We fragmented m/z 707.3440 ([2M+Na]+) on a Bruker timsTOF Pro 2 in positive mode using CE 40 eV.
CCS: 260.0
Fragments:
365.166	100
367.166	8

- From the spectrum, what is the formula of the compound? C20H26N2OS
- DBE: 9
